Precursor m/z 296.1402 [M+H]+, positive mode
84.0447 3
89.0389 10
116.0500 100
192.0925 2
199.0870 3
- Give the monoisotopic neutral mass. 295.1321
- Which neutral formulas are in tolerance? C12H20F3N3S (-0.3 ppm), C15H22NO3P (-2.7 ppm), C17H17N3O2 (+2.9 ppm); 22 CHNOPSFCl formulas within 10 ppm
- Identify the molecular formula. C17H17N3O2
- Resolved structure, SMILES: CC#CCNC(=O)C1CCC(=O)N1Cc1cccc(C#N)c1
- Known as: N-(but-2-yn-1-yl)-1-[(3-cyanophenyl)methyl]-5-oxopyrrolidine-2-carboxamide
- Which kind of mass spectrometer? Bruker timsTOF Pro 2
- Collision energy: 40 eV
- Collision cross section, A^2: 176.9
